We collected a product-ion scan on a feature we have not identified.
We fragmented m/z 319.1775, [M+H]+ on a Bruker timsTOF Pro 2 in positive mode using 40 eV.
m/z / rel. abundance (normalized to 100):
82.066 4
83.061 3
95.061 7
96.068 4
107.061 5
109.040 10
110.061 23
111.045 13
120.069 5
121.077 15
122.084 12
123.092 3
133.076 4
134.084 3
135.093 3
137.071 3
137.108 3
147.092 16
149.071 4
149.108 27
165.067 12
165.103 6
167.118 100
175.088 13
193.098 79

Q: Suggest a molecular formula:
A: C16H22N4O3
Q: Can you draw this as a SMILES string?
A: CCc1ncc(CNC(=O)C2CCCOC2c2nccn2C)o1
